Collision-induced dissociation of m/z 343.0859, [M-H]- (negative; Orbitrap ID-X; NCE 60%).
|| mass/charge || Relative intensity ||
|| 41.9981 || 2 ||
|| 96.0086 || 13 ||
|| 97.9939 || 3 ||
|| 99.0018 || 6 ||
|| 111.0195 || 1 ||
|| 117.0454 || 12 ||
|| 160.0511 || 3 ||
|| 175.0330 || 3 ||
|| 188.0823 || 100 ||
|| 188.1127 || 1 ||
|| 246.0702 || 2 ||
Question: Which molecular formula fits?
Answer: C16H16N4O3S
Question: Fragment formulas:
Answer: 188.0823 C10H10N3O-; 99.0018 C3H3N2S-; 96.0086 C4H2NO2-
Question: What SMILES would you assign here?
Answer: N(c1cccc(C(=O)N(CC)C2CC(=O)NC2=O)c1)c1nccs1
